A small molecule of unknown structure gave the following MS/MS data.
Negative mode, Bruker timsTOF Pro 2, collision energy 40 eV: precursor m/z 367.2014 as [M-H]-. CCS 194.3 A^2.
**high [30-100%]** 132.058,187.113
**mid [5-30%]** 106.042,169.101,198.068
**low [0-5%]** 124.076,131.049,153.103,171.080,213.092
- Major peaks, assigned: 198.068 C13H10O2-, 187.113 C13H15O-, 169.101 C13H13-, 153.103 C8H13N2O-, 132.058 C9H8O-, 106.042 C7H6O-
- Neutral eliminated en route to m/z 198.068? C9H17N2O
- Best-fit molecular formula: C22H28N2O3
- What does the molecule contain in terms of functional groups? amide; benzene ring
- Which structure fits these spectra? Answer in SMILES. Cc1noc(C)c1C(C)CNC(=O)C1CC12CC(C)(C)Oc1ccccc12
